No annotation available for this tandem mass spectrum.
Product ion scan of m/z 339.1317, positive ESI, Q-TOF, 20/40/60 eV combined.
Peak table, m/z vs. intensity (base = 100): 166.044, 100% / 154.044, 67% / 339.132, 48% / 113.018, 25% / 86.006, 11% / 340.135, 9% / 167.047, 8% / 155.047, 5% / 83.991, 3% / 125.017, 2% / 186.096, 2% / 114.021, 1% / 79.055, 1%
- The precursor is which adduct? [M+H]+
- What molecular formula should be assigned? C15H22N4OS2
- Groups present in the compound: secondary amine, thioether, imidazole
- Annotation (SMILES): N(Cc1c(C)nc2sc(C)nn12)C1CCOC2(CCSC2)C1
